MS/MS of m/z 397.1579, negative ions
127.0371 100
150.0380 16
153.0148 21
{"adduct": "[M+HCOO]-", "neutral_mass": "352.1598", "formula": "C18H22F2N2O3", "fragments": "127.0371 C7H5F2-", "smiles": "c1(F)c(F)cccc1CC(=O)N1CCC(C2OCCC2C(N)=O)CC1", "instrument": "Bruker timsTOF Pro 2", "collision_energy": "60 eV", "ccs": "190.8"}
